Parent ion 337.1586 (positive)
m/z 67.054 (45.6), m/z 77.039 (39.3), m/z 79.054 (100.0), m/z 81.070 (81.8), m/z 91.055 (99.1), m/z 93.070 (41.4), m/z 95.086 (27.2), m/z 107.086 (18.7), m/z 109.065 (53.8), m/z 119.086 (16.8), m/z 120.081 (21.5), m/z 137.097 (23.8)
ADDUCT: [M+H]+
NEUTRAL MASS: 336.1508
CANDIDATE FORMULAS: C17H24N2O3S (+1.7 ppm), C15H26F2N2S2 (+2.3 ppm), C15H21FN6S (-5.7 ppm), C10H24F3N4O3P (-7.4 ppm), C13H20N8OS (+9.7 ppm); 50 CHNOPSFCl formulas within 10 ppm
FORMULA: C17H24N2O3S
DIAGNOSTIC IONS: 91.055 = benzyl/tropylium, 77.039 = phenyl
SMILES: NS(=O)(=O)c1ccc(CCNC2C3CCOC3C23CCC3)cc1
INSTRUMENT: Bruker timsTOF Pro 2
COLLISION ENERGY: 40 eV
CCS: 178.9
